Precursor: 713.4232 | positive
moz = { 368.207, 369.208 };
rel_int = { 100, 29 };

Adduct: [2M+Na]+
Formula: C18H27N5O2
Precursor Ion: C36H54N10NaO4+
Instrument: Bruker timsTOF Pro 2
Collision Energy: 20 eV
Ccs: 263.2
